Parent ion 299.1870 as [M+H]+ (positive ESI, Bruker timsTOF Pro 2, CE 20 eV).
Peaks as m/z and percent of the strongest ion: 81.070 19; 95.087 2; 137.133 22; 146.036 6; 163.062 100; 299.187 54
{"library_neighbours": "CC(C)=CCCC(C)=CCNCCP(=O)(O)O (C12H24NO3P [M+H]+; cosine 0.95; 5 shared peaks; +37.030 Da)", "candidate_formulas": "C17H22N4O (+1.2 ppm), C16H27ClN2O (-4.9 ppm), C16H26O5 (+5.7 ppm), C14H28F2O2S (+6.4 ppm), C12H28FN2O3P (-8.2 ppm); 17 CHNOPSFCl formulas within 10 ppm", "formula": "C17H22N4O", "fragments": "163.062 C7H7N4O+; 146.036 C7H4N3O+; 137.133 C10H17+; 81.070 C6H9+", "smiles": "CC1(C)C2CCC1(C)C(NC(=O)c1cn3cccnc3n1)C2", "name": "N-{1,7,7-trimethylbicyclo[2.2.1]heptan-2-yl}imidazo[1,2-a]pyrimidine-2-carboxamide"}
